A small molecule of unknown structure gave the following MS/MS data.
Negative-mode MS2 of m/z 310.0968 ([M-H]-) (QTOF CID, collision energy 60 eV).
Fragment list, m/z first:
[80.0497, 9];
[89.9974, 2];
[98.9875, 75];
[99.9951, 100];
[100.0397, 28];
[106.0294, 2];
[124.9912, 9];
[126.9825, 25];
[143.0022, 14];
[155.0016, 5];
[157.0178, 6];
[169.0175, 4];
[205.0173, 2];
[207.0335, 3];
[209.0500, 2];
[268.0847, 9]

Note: [M-H]- assumed; M = 310.0968 + 1.0073 = 311.1041 Da.
Note: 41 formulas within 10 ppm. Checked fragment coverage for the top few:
C14H18ClN3O3 +1.3 ppm, 100%
C13H18N3O4P +1.9 ppm, 100%
C12H14FN5O4 +3.5 ppm, 100%
C8H19ClN7O2P +4.6 ppm, 99%
Peak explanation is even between C14H18ClN3O3 and C13H18N3O4P. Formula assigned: C14H18ClN3O3 (+1.3 ppm, RDBE 7).
Candidate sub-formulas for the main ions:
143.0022 C5H4ClN2O-, loss of C9H13NO2
126.9825 C5H2ClNO-, loss of C9H15N2O2
100.0397 C4H6NO2-, loss of C10H11ClN2O
99.9951 C4H3ClN-, loss of C10H14N2O3
80.0497 C5H6N-, loss of C9H11ClN2O3
Fragments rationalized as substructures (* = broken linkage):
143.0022 *N(*)C(=O)c1cc(Cl)c[nH]1
126.9825 *C(=O)c1cc(Cl)c[nH]1
100.0397 *OCCN(*)C(C)=O
99.9951 *c1cc(Cl)c[nH]1
Taken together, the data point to 1-[6-(4-chloro-1H-pyrrole-2-carbonyl)-octahydro-2H-pyrido[4,3-b][1,4]oxazin-4-yl]ethan-1-one (C14H18ClN3O3; CC(=O)N1CCOC2CCN(C(=O)c3cc(Cl)c[nH]3)CC21).
